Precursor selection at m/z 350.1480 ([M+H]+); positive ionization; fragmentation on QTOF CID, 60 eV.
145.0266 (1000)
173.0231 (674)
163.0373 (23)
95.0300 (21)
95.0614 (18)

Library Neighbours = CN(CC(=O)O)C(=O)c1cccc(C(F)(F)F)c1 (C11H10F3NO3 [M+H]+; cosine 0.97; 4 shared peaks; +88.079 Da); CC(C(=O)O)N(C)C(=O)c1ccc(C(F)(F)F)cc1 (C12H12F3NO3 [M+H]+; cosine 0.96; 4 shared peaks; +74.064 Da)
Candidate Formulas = C14H24ClN3O5 (+0.8 ppm), C18H18F3N3O (+1.5 ppm), C14H20N7O2P (-2.5 ppm); 63 CHNOPSFCl formulas within 10 ppm
Formula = C18H18F3N3O
Smiles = O=C(c1ccc(C(F)(F)F)cc1)N1CCC(Nc2cccnc2)CC1
Name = N-{1-[4-(trifluoromethyl)benzoyl]piperidin-4-yl}pyridin-3-amine
